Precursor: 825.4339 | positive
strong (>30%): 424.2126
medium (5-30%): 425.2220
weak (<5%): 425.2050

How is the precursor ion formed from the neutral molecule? [2M+Na]+. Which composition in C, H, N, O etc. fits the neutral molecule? C21H28FN5O2. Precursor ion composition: C42H56F2N10NaO4+. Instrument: Bruker timsTOF Pro 2. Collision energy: 20 eV. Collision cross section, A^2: 281.7.
